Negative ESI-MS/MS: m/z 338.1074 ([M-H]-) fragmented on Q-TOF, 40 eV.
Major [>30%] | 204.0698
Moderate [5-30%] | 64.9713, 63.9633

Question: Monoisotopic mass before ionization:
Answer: 339.1140
Question: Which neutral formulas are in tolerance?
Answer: C13H23Cl2F4N (+0.9 ppm), C8H21Cl2F2N7O (-1.8 ppm), C16H21NO5S (+1.9 ppm); 65 CHNOPSFCl formulas within 10 ppm
Question: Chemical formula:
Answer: C16H21NO5S
Question: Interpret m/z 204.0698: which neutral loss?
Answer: C8H6O2
Question: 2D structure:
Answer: C1N(S(=O)(=O)c2ccc(C)c(C(=O)O)c2)CCOC1(C)C1CC1
Question: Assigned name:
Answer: 5-[(2-cyclopropyl-2-methylmorpholin-4-yl)sulfonyl]-2-methylbenzoic acid
